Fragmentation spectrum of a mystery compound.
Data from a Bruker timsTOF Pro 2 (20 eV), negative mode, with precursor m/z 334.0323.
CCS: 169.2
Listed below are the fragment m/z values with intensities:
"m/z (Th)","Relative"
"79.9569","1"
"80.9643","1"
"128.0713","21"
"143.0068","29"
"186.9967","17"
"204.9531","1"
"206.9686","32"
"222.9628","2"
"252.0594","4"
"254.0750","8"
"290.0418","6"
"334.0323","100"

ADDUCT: [M-H]-
FORMULA: C13H15ClFNO4S
SMILES: O=C(O)C1CCCCN1S(=O)(=O)Cc1ccc(Cl)c(F)c1
NAME: 1-[(4-chloro-3-fluorophenyl)methanesulfonyl]piperidine-2-carboxylic acid
